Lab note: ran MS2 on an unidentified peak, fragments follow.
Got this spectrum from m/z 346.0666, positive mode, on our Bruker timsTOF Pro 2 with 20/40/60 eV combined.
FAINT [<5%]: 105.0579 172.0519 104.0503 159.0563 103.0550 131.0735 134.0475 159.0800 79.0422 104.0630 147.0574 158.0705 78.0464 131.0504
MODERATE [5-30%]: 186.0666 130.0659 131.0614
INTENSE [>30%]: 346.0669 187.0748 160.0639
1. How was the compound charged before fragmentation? [M+H]+
2. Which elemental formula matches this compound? C16H12FN3O3S
3. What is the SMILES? O=c1ccc(-c2cccc(NS(=O)(=O)c3cccc(F)c3)c2)n[nH]1
